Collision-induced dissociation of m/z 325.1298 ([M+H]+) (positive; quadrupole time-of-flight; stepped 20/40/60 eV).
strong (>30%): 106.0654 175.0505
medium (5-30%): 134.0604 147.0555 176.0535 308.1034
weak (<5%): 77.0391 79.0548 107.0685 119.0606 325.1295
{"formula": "C17H16N4O3", "smiles": "Cn1cc(C(=O)NCc2ccc(C(N)=O)cc2)c(-c2ccoc2)n1"}
